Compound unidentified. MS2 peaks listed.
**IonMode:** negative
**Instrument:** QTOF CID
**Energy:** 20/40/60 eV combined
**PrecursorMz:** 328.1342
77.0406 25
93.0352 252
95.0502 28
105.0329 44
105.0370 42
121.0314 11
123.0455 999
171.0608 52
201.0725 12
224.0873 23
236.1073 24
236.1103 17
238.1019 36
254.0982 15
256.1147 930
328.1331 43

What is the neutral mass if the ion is [M-H]-? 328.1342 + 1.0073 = 329.1415 Da.
My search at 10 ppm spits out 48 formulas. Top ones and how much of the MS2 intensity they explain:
C12H17F2N7O2 +0.9 ppm, 100%
C14H23N3O4S +1.7 ppm, 100%
C9H18F3N7O3 -2.6 ppm, 100%
C19H20FNO3 -3.8 ppm, 100%
C19H20FNO3 or C12H17F2N7O2? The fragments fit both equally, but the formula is C19H20FNO3 (-3.8 ppm, RDBE 10).
Subformula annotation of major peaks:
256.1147 C16H15FNO-, loss of C3H4O2
238.1019 C16H13FN-, loss of C3H6O3
123.0455 C7H7O2-, loss of C12H12FNO
105.0329 C7H5O-, loss of C12H14FNO2
Substructures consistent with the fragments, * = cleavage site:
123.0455 *Oc1cccc(CO)c1
105.0329 *c1cccc(CO)c1
The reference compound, CC(Oc1cccc(CO)c1)C(=O)NC1(c2ccc(F)cc2)CC1, has the formula C19H20FNO3.
